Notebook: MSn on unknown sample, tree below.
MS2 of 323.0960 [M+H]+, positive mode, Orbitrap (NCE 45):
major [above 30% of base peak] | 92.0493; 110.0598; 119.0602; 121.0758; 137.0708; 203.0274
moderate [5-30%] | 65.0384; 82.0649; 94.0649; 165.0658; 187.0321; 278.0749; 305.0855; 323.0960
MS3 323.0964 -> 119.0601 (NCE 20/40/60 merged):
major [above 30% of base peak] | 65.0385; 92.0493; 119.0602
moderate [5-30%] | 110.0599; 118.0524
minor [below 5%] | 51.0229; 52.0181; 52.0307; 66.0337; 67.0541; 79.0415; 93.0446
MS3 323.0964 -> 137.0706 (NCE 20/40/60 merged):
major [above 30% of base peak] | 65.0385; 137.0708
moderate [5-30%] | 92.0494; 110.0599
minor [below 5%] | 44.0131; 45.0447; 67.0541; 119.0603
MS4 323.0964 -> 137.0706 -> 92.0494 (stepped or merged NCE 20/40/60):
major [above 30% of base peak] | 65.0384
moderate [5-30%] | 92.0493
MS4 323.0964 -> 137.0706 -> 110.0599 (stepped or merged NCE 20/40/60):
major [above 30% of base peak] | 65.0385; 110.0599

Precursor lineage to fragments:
C17H15N4OS+ -(C10H8N2OS)-> C7H7N2+
1. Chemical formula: C17H14N4OS
2. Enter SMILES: O=C(Nc1nc(-c2ccccc2)cs1)c1cc(C2CC2)ncn1
3. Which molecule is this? 6-Cyclopropyl-N-(4-phenyl-1,3-thiazol-2-yl)pyrimidine-4-carboxamide
